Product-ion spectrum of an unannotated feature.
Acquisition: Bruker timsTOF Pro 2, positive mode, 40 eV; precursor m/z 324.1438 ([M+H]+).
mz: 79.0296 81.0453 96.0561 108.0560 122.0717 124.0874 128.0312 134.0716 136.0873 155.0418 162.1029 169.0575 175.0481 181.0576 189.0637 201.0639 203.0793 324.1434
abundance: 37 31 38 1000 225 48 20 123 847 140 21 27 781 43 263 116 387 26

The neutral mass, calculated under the [M+H]+ assumption, is 324.1438 - 1.0073 = 323.1365 Da.
With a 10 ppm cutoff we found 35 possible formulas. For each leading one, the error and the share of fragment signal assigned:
C10H22FN7S2 +1.0 ppm, 97%
C12H17F4N5O -1.2 ppm, 99%
C10H22N5O5P +2.1 ppm, 96%
C15H16F3N5 +2.3 ppm, 100%
C12H20F3N5S -8.1 ppm, 99%
Fragments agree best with C15H16F3N5, which has 9 rings plus double bonds and a +2.3 ppm error.
Diagnostic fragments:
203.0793 C9H10F3N2+, loss of C6H7N3
189.0637 C8H8F3N2+, loss of C7H9N3
175.0481 C7H6F3N2+, loss of C8H11N3
155.0418 C7H5F2N2+, loss of C8H12FN3
136.0873 C7H10N3+, loss of C8H7F3N2
122.0717 C6H8N3+, loss of C9H9F3N2
108.0560 C5H6N3+, loss of C10H11F3N2
Record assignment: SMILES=FC(F)(F)c1cccc(N2CCCN(c3ncccn3)CC2)n1; formula=C15H16F3N5
